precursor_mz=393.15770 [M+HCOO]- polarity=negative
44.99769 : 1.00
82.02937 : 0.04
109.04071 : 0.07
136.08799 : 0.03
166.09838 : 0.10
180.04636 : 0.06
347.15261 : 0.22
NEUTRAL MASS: 348.1598
FORMULA: C17H21FN4O3
FRAGMENTS: 347.15261 C17H20FN4O3-; 180.04636 C9H7FNO2-; 166.09838 C8H12N3O-; 109.04071 C5H5N2O-; 82.02937 C4H4NO-
GROUPS: alcohol; urea; benzene ring; morpholine; pyrazole; aryl fluoride
SMILES: Cn1cc(C2CN(C(=O)NCc3ccc(CO)c(F)c3)CCO2)cn1
INSTRUMENT: Orbitrap ID-X, MSn scans merged into one pseudo-MS2
COLLISION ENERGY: stepped or merged NCE 15/20/40/60
